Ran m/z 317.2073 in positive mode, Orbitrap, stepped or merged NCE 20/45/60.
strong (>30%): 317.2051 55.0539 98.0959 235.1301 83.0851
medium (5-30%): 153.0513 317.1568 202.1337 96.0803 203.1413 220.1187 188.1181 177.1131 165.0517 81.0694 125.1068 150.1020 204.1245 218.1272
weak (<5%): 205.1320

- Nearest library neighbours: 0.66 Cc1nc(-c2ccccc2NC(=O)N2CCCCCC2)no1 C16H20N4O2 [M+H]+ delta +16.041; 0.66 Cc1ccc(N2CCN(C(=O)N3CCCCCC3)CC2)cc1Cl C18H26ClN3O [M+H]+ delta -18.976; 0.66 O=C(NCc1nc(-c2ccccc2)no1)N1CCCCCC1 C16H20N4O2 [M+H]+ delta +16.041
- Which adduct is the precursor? [M+H]+
- Possible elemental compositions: C18H33ClS (+2.8 ppm), C16H24N6O (-3.6 ppm), C16H29FN2OS (+4.9 ppm); 9 CHNOPSFCl formulas within 5 ppm
- State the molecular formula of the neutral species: C16H24N6O
- Write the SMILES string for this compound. C1CCCN(c2nc3nonc3nc2N2CCCCCC2)CC1
